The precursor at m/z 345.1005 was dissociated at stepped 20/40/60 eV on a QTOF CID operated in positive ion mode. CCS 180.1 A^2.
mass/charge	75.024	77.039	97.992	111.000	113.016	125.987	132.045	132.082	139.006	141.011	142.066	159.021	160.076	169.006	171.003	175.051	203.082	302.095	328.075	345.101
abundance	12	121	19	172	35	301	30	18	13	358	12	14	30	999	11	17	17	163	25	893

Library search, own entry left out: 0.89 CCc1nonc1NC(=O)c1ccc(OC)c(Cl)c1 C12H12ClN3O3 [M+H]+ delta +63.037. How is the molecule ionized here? [M+H]+. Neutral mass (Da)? 344.0928. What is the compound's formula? C18H17ClN2O3. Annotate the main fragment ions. 302.095 C17H17ClNO2+, 169.006 C8H6ClO2+, 141.011 C7H6ClO+, 125.987 C6H3ClO+, 111.000 C6H4Cl+. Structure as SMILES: C1CCN(C(=O)c2cc(Cl)cc(OC)c2)c2cccc(C(N)=O)c21. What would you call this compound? 1-(3-chloro-5-methoxybenzoyl)-1,2,3,4-tetrahydroquinoline-5-carboxamide.
